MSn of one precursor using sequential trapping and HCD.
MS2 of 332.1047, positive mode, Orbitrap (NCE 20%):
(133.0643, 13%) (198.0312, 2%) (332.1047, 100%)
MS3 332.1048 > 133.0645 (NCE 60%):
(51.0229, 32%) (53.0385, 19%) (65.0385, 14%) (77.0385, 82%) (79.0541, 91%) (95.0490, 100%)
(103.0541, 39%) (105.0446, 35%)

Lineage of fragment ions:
C18H19ClNO3+ -(C9H10ClNO2)-> C9H9O+
adduct: [M+H]+
formula: C18H18ClNO3
smiles: CCc1ccc(C(=O)Nc2cc3c(cc2Cl)OCCCO3)cc1
